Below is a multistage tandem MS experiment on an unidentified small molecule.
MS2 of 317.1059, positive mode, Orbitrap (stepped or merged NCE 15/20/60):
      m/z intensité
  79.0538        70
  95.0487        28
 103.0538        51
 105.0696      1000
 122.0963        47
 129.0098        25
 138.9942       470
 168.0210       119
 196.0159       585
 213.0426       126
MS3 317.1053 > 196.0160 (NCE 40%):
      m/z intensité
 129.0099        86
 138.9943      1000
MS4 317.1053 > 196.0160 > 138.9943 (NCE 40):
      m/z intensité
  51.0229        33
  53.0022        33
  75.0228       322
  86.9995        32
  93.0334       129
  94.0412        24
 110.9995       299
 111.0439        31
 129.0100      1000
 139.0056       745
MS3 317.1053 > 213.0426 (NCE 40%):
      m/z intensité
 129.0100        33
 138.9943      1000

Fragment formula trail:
C17H18ClN2O2+ -(C8H11N)-> C9H7ClNO2+ -(C2H3NO)-> C7H4ClO+
C17H18ClN2O2+ -(C8H8)-> C9H10ClN2O2+
Adduct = [M+H]+
Formula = C17H17ClN2O2
Smiles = CC(NC(=O)CNC(=O)c1cccc(Cl)c1)c1ccccc1
